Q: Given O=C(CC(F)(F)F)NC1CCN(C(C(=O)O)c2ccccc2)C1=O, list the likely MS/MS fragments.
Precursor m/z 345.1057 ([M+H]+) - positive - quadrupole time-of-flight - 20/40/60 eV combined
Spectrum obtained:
77.038 (5) (C6H5+); 79.054 (13) (C6H7+); 91.054 (63) (C7H7+); 106.066 (2); 107.049 (7) (C7H7O+); 118.065 (37) (C8H8N+); 135.044 (6) (C8H7O2+); 144.081 (3) (C10H10N+); 146.097 (6); 168.064 (11) (C6H9F3NO+); 211.069 (2) (C7H10F3N2O2+); 271.105 (16) (C13H14F3N2O+); 299.101 (100) (C14H14F3N2O2+); 345.107 (4) (C15H16F3N2O4+)
CCS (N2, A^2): 173.3
